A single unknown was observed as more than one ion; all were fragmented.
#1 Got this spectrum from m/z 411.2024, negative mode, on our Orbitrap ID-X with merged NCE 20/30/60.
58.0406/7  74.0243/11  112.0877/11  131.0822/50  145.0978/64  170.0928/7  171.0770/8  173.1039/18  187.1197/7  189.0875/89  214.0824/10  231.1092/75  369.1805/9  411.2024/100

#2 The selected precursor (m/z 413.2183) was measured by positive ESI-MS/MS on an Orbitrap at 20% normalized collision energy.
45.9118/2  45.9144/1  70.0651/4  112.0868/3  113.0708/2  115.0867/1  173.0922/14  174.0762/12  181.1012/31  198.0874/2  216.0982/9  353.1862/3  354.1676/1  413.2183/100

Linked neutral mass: 412.2097 from 411.2024 as [M-H]-; 412.2110 from 413.2183 as [M+H]+
FORMULA	C22H28N4O4
FRAGMENTS	from the [M+H]+ precursor, 216.0982 C8H14N3O4+, 181.1012 C14H13+, 174.0762 C7H12NO4+, 112.0868 C5H10N3+, 70.0651 C4H8N+
SMILES	NC(N)=NCCCC(NC(=O)COCC(c1ccccc1)c1ccccc1)C(=O)O
